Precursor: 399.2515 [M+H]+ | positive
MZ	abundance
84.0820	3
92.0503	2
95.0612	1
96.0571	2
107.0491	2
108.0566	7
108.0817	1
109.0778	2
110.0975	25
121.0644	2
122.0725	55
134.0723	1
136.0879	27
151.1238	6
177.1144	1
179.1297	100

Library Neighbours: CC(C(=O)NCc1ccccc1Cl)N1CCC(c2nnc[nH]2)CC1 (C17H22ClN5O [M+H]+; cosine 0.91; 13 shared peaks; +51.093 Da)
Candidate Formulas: C18H39O7P (+2.2 ppm), C21H30N6O2 (+3.0 ppm), C20H40ClFO2S (+5.2 ppm), C23H39ClOS (+8.1 ppm); 55 CHNOPSFCl formulas within 10 ppm
Formula: C21H30N6O2
Fragments: 179.1297 C9H15N4+; 136.0879 C7H10N3+; 122.0725 C6H8N3+
Diagnostic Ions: 84.0820 = tetrahydropyridinium (piperidine type)
Smiles: CCc1ccccc1NC(=O)CN(C)C(=O)C(C)N1CCC(c2nnc[nH]2)CC1
Name: N-{[(2-ethylphenyl)carbamoyl]methyl}-N-methyl-2-[4-(4H-1,2,4-triazol-3-yl)piperidin-1-yl]propanamide
Instrument: Bruker timsTOF Pro 2
Collision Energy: 60 eV
Ccs: 201.8
